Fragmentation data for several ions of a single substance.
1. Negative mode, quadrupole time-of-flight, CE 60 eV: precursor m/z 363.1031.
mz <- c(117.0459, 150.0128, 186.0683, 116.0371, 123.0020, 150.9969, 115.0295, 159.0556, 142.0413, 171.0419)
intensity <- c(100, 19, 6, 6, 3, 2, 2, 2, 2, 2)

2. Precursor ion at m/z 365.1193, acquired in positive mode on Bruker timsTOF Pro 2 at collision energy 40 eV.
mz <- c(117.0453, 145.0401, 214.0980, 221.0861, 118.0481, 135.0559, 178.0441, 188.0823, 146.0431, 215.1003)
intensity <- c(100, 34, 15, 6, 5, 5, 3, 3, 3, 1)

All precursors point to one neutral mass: 364.1104 from 363.1031 as [M-H]-, 364.1120 from 365.1193 as [M+H]+.
1. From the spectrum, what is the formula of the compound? C18H16N6OS
2. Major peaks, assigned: from the [M-H]- precursor, 186.0683 C10H8N3O-, 150.0128 C6H4N3S-, 117.0459 C7H5N2-, 116.0371 C7H4N2-
3. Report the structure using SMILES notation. c1cc2ncnc(N3CCN(C(=O)c4ccc5cc[nH]c5n4)CC3)c2s1
